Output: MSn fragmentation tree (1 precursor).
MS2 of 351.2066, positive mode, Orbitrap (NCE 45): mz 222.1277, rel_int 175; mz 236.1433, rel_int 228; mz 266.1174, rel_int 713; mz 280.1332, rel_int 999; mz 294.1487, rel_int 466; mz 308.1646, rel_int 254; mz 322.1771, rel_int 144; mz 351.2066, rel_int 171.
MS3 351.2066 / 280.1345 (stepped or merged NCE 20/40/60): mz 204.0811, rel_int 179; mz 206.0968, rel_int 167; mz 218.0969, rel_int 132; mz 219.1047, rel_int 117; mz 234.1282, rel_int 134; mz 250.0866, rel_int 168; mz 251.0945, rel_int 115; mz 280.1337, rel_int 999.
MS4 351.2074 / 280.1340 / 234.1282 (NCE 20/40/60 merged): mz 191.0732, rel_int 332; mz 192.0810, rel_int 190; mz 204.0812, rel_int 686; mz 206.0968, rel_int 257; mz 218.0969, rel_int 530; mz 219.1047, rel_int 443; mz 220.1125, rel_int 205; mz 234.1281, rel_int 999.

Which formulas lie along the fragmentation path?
C22H27N2O2+, minus C4H9N gives C18H18NO2+, minus CH2O2 gives C17H16N+
{"adduct": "[M+H]+", "formula": "C22H26N2O2", "class": "Alkaloids and derivatives / Eburnan-type alkaloids", "np_class": "Alkaloids > Tryptophan alkaloids", "smiles": "CCOC(=O)C1=CC2(CC)CCCN3CCc4c(n1c1ccccc41)C32", "name": "vinpocetine"}
